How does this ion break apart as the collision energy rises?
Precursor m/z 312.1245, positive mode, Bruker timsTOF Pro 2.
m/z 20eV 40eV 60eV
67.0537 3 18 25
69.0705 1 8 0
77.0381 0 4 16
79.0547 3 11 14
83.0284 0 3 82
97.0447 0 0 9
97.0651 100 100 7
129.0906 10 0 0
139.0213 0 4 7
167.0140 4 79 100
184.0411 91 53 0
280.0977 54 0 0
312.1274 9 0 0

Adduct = [M+H]+
Fragments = 280.0977 C14H15FNO4+; 184.0411 C8H7FNO3+; 129.0906 C7H13O2+; 97.0651 C6H9O+; 79.0547 C6H7+; 77.0381 C6H5+; 67.0537 C5H7+
Formula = C15H18FNO5
Smiles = COCC1(NC(=O)c2ccc(C(=O)O)cc2F)CCOCC1
